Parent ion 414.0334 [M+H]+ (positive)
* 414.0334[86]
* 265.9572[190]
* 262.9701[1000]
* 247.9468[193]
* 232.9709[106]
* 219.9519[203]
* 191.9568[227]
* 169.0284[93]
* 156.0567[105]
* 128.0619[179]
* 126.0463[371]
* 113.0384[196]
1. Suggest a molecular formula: C20H16BrNO4
2. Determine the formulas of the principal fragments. 262.9701 C12H8BrO2+; 247.9468 C11H5BrO2+; 219.9519 C10H5BrO+; 191.9568 C9H5Br+; 156.0567 C11H8O+; 128.0619 C10H8+; 126.0463 C10H6+
3. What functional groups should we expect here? amide; methoxy; benzene ring; aryl bromide
4. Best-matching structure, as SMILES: COc1c(C(=O)Nc2ccc3c(c2)OCCO3)cc2ccccc2c1Br
5. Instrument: Orbitrap ID-X, MSn scans merged into one pseudo-MS2
6. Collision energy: merged NCE 20/30/40/60
